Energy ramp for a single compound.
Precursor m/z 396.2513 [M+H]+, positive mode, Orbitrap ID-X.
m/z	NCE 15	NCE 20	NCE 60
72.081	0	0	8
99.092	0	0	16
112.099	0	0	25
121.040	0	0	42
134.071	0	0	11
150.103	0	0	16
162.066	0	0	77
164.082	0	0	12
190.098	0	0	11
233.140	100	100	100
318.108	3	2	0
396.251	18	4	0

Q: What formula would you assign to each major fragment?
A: 233.140 C12H17N4O+; 190.098 C10H12N3O+; 164.082 C8H10N3O+; 162.066 C8H8N3O+; 150.103 C8H12N3+; 134.071 C7H8N3+; 121.040 C6H5N2O+; 112.099 C6H12N2+
Q: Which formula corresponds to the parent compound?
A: C21H29N7O
Q: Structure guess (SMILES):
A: CCN1CCN(c2ncc(C(=O)N3CCN(c4ccccn4)CC3)c(C)n2)CC1
